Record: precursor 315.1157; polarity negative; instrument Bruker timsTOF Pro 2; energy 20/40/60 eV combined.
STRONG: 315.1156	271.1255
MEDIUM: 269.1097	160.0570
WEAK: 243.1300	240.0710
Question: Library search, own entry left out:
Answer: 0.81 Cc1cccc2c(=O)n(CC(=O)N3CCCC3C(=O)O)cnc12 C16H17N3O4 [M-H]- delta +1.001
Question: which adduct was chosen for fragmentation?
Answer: [M-H]-
Question: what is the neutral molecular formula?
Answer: C17H17FN2O3
Question: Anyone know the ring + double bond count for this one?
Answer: 10
Question: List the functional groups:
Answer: carboxylic acid, amide, benzene ring, pyridine, piperidine, aryl fluoride
Question: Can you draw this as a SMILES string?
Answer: Cc1nc2cc(F)ccc2cc1C(=O)N1CCCCC1C(=O)O
